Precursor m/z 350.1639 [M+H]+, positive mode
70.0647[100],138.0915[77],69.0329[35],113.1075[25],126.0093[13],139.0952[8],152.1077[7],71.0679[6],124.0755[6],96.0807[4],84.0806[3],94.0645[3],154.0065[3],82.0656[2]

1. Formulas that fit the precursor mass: C18H24ClN3O2 (+2.6 ppm), C12H26ClF2N3O4 (-3.9 ppm), C21H20FN3O (-6.9 ppm), C23H24ClN (-8.9 ppm), C12H23N5O7 (-8.9 ppm); 52 CHNOPSFCl formulas within 10 ppm
2. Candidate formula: C18H24ClN3O2
3. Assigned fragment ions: 138.0915 C8H12NO+; 70.0647 C4H8N+; 69.0329 C4H5O+
4. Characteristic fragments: 84.0806 = tetrahydropyridinium (piperidine type)
5. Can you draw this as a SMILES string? O=C(CCN1CCC(NC(=O)C2CC2)CC1)Nc1ccc(Cl)cc1
6. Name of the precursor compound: N-(1-{2-[(4-chlorophenyl)carbamoyl]ethyl}piperidin-4-yl)cyclopropanecarboxamide
7. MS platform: Bruker timsTOF Pro 2
8. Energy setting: 60 eV
9. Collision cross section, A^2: 190.1
